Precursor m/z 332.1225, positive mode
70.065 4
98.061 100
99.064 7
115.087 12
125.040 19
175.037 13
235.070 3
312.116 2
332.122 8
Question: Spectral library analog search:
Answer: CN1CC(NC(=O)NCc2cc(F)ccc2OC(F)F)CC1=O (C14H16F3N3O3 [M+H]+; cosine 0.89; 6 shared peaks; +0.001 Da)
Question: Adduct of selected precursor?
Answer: [M+H]+
Question: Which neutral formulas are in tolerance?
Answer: C11H17F4N3O4 (-0.9 ppm), C14H16F3N3O3 (+2.6 ppm), C12H27ClNO3PS (+4.4 ppm); 59 CHNOPSFCl formulas within 10 ppm
Question: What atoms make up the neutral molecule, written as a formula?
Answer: C14H16F3N3O3
Question: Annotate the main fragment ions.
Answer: 175.037 C8H6F3O+, 115.087 C5H11N2O+, 98.061 C5H8NO+
Question: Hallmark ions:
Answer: 70.065 = pyrrolinium (proline/pyrrolidine immonium)
Question: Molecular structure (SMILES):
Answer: CN1CC(NC(=O)NCc2ccc(OC(F)F)c(F)c2)CC1=O
Question: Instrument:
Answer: Bruker timsTOF Pro 2
Question: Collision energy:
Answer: 20/40/60 eV combined
Question: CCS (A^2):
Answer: 167.5
